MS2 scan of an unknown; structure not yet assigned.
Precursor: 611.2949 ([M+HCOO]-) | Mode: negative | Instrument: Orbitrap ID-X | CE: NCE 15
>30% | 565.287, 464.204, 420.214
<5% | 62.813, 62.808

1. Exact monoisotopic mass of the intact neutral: 566.2965
2. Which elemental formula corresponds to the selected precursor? C29H39N8O7-
3. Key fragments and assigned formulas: 565.287 C28H37N8O5-; 464.204 C23H26N7O4-
4. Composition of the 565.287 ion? C28H37N8O5-
5. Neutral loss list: CH2O2 (formic acid from the adduct) to 565.287
6. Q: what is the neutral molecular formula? C28H38N8O5
7. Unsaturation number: 14
8. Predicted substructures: amide, urea, benzene ring, morpholine, pyrazole, pyrimidine
9. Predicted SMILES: C(CCCn1ncc2c(N3CCOCC3)nc(-c3ccc(NC(=O)N4CCOC(C)C4)cc3)nc21)CCC(=O)NO
10. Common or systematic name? HDACs/mTOR Inhibitor 1
